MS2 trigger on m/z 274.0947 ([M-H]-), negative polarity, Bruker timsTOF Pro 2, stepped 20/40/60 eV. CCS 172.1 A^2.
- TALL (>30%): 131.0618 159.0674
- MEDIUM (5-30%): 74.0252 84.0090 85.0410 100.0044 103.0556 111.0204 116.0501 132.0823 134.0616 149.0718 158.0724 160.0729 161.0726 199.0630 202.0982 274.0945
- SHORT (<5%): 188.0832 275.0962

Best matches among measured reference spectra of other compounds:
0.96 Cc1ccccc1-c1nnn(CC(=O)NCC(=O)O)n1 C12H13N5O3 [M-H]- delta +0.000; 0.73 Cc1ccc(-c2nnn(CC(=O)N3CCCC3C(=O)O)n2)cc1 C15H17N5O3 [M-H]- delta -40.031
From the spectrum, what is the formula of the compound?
C12H13N5O3
What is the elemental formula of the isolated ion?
C12H12N5O3-
SMILES:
Cc1ccc(-c2nnn(CC(=O)NCC(=O)O)n2)cc1
